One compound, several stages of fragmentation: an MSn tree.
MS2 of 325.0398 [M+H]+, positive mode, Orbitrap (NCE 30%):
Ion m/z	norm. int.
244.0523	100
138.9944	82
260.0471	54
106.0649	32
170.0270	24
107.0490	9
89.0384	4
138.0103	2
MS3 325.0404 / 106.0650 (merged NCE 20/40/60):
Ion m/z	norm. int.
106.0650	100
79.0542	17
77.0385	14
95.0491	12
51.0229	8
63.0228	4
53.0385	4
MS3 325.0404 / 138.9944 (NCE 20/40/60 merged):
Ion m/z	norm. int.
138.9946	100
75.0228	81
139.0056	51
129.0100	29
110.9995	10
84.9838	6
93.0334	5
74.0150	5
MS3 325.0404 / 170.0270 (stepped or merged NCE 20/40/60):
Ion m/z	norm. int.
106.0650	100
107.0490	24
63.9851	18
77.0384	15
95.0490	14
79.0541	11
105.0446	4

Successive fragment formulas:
C14H14ClN2O3S+, minus C7H6ClNO3S gives C7H8N+
C14H14ClN2O3S+, minus C7H10N2O2S gives C7H4ClO+
C14H14ClN2O3S+, minus C7H6ClNO gives C7H8NO2S+
Formula	C14H13ClN2O3S
Smiles	NS(=O)(=O)c1ccc(CNC(=O)c2ccccc2Cl)cc1
